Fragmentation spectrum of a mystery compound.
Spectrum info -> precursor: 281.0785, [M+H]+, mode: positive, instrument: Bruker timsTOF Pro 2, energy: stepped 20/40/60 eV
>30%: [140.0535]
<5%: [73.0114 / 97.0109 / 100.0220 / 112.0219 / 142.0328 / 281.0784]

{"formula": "C13H16N2OS2", "smiles": "Cc1csc(C(C)(C)NC(=O)Cc2cccs2)n1", "name": "N-[2-(4-methyl-1,3-thiazol-2-yl)propan-2-yl]-2-(thiophen-2-yl)acetamide"}
